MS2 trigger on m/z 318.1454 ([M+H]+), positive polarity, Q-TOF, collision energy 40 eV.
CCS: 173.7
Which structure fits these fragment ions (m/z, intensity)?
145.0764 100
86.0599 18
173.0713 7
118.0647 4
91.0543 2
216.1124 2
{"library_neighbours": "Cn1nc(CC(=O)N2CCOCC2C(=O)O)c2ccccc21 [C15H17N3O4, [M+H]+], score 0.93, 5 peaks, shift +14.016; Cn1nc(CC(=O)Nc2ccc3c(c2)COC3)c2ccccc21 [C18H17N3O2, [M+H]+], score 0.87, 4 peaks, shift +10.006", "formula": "C16H19N3O4", "precursor_ion": "C16H20N3O4+", "rdbe": "9", "smiles": "Cn1nc(CC(=O)N2CCOCC2CC(=O)O)c2ccccc21", "name": "2-{4-[2-(1-methyl-1H-indazol-3-yl)acetyl]morpholin-3-yl}acetic acid"}
